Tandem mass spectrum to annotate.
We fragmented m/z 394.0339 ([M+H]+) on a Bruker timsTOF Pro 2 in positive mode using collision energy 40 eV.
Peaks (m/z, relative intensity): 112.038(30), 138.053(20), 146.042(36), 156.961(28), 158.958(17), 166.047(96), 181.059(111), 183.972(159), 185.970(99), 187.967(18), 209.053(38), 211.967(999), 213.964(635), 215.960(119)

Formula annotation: C15H12Cl2F3N3O2
Hydrogen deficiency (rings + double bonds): 9
Any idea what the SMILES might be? O=C(NC1CCN(CC(F)(F)F)C1=O)c1[nH]c2ccc(Cl)cc2c1Cl
